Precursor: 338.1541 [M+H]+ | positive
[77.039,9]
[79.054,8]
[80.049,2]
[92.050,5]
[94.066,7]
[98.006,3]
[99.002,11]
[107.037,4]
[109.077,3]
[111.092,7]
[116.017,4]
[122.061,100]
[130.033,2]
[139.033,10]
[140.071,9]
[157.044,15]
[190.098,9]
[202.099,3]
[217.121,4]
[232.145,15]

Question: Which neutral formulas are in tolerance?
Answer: C24H19NO (+0.5 ppm), C16H23N3O3S (+2.4 ppm), C13H21F6NO2 (-2.4 ppm), C12H23N3O8 (-5.0 ppm), C13H24F5NOS (-9.1 ppm); 47 CHNOPSFCl formulas within 10 ppm
Question: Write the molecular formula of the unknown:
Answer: C16H23N3O3S
Question: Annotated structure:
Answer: CC(C)n1c(C(C)C)cnc1S(=O)(=O)Cc1cccc(OC)n1
Question: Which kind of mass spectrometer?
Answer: Bruker timsTOF Pro 2
Question: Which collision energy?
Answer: 40 eV
Question: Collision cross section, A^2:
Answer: 176.4
